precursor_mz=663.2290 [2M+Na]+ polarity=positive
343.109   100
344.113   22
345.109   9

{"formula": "C16H20N2O3S", "instrument": "Bruker timsTOF Pro 2", "collision_energy": "20 eV", "ccs": "247.1"}
